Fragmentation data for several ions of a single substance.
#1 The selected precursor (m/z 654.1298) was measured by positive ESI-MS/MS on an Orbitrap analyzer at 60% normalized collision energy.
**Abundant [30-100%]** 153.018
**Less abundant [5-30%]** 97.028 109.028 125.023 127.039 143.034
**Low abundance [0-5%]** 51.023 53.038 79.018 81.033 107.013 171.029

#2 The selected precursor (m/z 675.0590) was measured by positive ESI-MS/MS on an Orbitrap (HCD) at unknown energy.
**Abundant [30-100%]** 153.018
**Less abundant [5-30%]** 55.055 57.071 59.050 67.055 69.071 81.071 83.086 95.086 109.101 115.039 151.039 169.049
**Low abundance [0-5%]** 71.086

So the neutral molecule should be 636.0960 from 654.1298 as [M+NH4]+, 636.0958 from 675.0590 as [M+K]+.
formula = C27H24O18
fragments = from the [M+NH4]+ precursor, 153.018 C7H5O4+, 143.034 C6H7O4+, 127.039 C6H7O3+, 109.028 C6H5O2+, 97.028 C5H5O2+
name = 1,3,6-Tris-o-(3,4,5-trihydroxybenzoyl)hexopyranose
smiles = O=C(OCC1OC(OC(=O)c2cc(O)c(O)c(O)c2)C(O)C(OC(=O)c2cc(O)c(O)c(O)c2)C1O)c1cc(O)c(O)c(O)c1
